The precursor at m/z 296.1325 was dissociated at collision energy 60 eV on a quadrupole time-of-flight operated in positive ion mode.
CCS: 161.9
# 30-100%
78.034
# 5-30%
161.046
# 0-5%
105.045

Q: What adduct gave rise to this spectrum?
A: [M+H]+
Q: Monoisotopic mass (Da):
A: 295.1245
Q: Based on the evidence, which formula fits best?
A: C13H15F2N5O
Q: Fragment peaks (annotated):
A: 161.046 C7H5N4O+, 78.034 C5H4N+
Q: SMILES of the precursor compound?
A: Cn1nnc2c(C(=O)N3CCCCC3C(F)F)ccnc21
